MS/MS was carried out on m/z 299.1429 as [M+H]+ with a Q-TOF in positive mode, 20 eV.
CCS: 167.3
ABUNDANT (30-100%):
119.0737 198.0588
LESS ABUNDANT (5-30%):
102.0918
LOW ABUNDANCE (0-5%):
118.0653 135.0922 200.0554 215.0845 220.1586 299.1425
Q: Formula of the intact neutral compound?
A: C14H22N2O3S
Q: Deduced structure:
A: CCC(C)C(=O)NC(C)c1ccccc1NS(C)(=O)=O
